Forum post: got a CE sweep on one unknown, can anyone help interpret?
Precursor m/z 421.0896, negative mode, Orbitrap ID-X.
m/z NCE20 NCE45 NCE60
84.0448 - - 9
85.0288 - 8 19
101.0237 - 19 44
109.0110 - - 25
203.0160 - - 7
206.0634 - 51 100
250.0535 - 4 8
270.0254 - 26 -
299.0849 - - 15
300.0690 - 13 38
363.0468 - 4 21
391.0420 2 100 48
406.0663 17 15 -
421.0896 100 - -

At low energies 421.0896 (C19H21N2O5S2-) dominates the spectrum; 206.0634 (C11H12NOS-) does so at high energies.
Q: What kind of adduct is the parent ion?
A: [M-H]-
Q: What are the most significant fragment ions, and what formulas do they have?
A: 406.0663 C18H18N2O5S2-, 391.0420 C17H15N2O5S2-, 363.0468 C16H15N2O4S2-, 270.0254 C11H12NO3S2-, 206.0634 C11H12NOS-, 109.0110 C6H5S-
Q: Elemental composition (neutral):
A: C19H22N2O5S2
Q: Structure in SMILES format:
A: COc1ccc(NS(=O)(=O)c2cc3c(s2)CCN(C(=O)C2CC2)C3)cc1OC
Q: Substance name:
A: 5-CYCLOPROPANECARBONYL-N-(3,4-DIMETHOXYPHENYL)-4H,5H,6H,7H-THIENO[3,2-C]PYRIDINE-2-SULFONAMIDE
